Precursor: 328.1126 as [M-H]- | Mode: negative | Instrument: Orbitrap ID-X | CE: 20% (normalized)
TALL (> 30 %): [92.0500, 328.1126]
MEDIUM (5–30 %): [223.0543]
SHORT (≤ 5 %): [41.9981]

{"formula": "C17H19N3O2S", "smiles": "O=C(NCCc1ccncc1)c1ccc(OC2CCSC2)nc1"}
